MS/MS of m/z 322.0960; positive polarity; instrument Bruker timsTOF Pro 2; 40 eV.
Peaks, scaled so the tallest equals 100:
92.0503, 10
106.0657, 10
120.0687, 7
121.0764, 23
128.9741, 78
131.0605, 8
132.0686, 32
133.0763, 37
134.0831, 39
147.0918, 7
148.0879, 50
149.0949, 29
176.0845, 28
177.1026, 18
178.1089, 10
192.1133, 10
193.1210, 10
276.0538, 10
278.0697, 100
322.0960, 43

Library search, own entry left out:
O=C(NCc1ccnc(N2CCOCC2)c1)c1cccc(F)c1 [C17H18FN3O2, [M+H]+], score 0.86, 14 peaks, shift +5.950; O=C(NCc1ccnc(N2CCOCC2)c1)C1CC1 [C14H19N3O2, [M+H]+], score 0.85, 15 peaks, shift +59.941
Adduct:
[M+H]+
Candidate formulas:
C15H16ClN3O3 (+2.2 ppm), C9H17ClN7O2P (+5.4 ppm), C8H10F3N9O2 (-7.0 ppm), C8H12F5N5O3 (+8.4 ppm); 68 CHNOPSFCl formulas within 10 ppm
Q: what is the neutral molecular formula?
C15H16ClN3O3
Ion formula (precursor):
C15H17ClN3O3+
Exercise: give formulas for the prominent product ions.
278.0697 C13H13ClN3O2+, 192.1133 C10H14N3O+, 177.1026 C10H13N2O+, 133.0763 C8H9N2+, 132.0686 C8H8N2+, 128.9741 C5H2ClO2+, 121.0764 C7H9N2+, 92.0503 C6H6N+
Structural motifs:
amide; pyridine; morpholine; furan; aryl chloride
Putative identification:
5-chloro-N-{[2-(morpholin-4-yl)pyridin-4-yl]methyl}furan-2-carboxamide
Any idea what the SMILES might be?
O=C(NCc1ccnc(N2CCOCC2)c1)c1ccc(Cl)o1
